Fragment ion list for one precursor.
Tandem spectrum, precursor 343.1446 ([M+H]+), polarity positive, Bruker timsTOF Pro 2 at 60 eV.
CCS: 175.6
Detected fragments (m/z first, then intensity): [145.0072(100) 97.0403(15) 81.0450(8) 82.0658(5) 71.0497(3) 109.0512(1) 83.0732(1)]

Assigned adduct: [M+H]+. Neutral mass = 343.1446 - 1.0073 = 342.1373 Da.
Mass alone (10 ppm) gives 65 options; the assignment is C14H22N4O4S, error +3.4 ppm, RDBE 6.
Can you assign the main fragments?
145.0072 C4H5N2O2S+, loss of C10H18N2O2
82.0658 C5H8N+, loss of C9H15N3O4S
81.0450 C4H5N2+, loss of C10H18N2O4S
71.0497 C4H7O+, loss of C10H16N4O3S
Fragment-to-structure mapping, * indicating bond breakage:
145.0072 *S(=O)(=O)c1cnn(C)c1
82.0658 *C1CCN(*)CC1
81.0450 *c1cnn(C)c1
71.0497 *C1CCCO1
Confirmed: c1c(S(=O)(=O)N2CCC(NC(=O)C3CCCO3)CC2)cnn1C (C14H22N4O4S).
Why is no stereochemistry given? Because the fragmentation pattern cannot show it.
